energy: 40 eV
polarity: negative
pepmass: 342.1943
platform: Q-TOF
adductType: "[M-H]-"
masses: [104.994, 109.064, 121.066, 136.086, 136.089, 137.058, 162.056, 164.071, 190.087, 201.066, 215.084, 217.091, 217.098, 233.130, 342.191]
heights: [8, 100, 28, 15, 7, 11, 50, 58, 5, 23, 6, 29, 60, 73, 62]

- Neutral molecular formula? C18H25N5O2
- Output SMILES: CCc1nc(CN2CCN(C(=O)c3ccc(C)c(OC)c3)CC2)n[nH]1
